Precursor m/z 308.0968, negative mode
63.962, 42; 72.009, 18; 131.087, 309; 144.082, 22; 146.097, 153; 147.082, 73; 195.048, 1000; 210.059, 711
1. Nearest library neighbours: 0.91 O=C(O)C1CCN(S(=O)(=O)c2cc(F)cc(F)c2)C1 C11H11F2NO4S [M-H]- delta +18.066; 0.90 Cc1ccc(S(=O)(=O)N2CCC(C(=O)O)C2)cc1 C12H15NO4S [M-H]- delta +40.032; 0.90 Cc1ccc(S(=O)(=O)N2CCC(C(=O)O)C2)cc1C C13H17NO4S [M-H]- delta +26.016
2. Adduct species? [M-H]-
3. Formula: C15H19NO4S
4. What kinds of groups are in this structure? carboxylic acid; sulfonamide; benzene ring
5. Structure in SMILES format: C=CCC(NS(=O)(=O)c1ccc2c(c1)CCCC2)C(=O)O
6. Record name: 2-(5,6,7,8-tetrahydronaphthalene-2-sulfonamido)pent-4-enoic acid
7. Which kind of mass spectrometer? Bruker timsTOF Pro 2
8. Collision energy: 40 eV
9. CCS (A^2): 173.9
